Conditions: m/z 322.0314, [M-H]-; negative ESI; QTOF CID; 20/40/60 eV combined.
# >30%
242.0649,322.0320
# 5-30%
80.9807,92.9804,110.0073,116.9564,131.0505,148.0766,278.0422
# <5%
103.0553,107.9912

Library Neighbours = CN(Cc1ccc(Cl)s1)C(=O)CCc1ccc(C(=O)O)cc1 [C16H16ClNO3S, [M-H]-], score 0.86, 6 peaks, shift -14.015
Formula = C15H14ClNO3S
Precursor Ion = C15H13ClNO3S-
Neutral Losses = CO2 (carbon dioxide) to 278.0422
Rdbe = 9
Smiles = C(NC(=O)CCc1ccccc1C(=O)O)c1ccc(Cl)s1
